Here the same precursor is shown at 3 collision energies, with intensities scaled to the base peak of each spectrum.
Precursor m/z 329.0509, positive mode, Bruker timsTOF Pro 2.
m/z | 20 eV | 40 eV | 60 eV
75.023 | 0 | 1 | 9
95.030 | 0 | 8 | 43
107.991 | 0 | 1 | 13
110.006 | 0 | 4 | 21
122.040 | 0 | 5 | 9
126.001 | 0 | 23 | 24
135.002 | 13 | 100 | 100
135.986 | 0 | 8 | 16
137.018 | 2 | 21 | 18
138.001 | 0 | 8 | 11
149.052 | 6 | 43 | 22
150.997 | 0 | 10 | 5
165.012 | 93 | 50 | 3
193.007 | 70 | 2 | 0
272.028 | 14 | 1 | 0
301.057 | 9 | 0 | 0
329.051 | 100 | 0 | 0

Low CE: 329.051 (C15H10FN4O2S+) most intense. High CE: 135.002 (C6H3N2S+) most intense.
- Ion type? [M+H]+
- Which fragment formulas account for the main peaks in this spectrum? 165.012 C7H5N2OS+, 149.052 C8H6FN2+, 135.002 C6H3N2S+, 95.030 C6H4F+
- Identify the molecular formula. C15H9FN4O2S
- Propose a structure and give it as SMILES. O=c1c2ccsc2ncn1Cc1nc(-c2ccc(F)cc2)no1
